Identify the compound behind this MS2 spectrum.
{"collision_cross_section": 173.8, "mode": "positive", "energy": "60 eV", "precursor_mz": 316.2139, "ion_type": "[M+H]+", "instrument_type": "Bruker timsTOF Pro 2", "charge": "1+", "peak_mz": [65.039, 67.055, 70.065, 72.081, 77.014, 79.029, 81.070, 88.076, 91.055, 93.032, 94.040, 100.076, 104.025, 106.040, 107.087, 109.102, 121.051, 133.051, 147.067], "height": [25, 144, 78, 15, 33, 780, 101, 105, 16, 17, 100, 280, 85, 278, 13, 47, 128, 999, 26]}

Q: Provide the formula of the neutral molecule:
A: C17H25N5O
Q: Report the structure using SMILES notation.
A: N#Cc1nccnc1NCC1(CN2CCOCC2)CCCCC1
